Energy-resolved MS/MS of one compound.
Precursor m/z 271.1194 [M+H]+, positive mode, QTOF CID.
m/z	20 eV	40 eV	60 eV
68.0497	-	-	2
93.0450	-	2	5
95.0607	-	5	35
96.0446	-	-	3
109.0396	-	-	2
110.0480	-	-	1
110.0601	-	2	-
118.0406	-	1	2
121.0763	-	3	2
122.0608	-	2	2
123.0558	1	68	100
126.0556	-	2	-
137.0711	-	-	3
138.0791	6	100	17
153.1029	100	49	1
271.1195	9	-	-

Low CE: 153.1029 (C8H13N2O+) most intense. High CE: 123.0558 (C6H7N2O+) most intense.
Assigned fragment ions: 153.1029 C8H13N2O+, 138.0791 C7H10N2O+, 123.0558 C6H7N2O+, 95.0607 C5H7N2+
Neutral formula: C14H14N4O2
Canonical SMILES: CCN(C(=O)c1cc(C#N)c[nH]1)c1ccc(OC)nc1
Assigned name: 4-cyano-N-ethyl-N-(6-methoxypyridin-3-yl)-1H-pyrrole-2-carboxamide
